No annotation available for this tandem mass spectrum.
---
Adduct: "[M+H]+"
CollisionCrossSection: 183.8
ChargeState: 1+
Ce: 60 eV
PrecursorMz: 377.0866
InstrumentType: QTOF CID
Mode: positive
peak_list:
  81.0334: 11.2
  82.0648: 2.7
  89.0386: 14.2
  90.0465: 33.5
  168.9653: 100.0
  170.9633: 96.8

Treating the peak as [M+H]+ leaves a neutral of 377.0866 - 1.0073 = 376.0793 Da.
The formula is C18H21BrN2O2 (+1.8 ppm, RDBE 9).
With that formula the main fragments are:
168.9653 C7H6Br+, loss of C11H16N2O2
90.0465 C7H6+, loss of C11H16BrN2O2
89.0386 C7H5+, loss of C11H17BrN2O2
81.0334 C5H5O+, loss of C13H17BrN2O
Substructures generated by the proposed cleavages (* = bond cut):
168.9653 *Cc1ccc(Br)cc1
90.0465 *Cc1ccc(*)cc1
89.0386 *Cc1ccc(*)cc1
81.0334 *Cc1ccco1
All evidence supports C18H21BrN2O2 with the connectivity O=C(NCc1ccco1)C1CCN(Cc2ccc(Br)cc2)CC1.
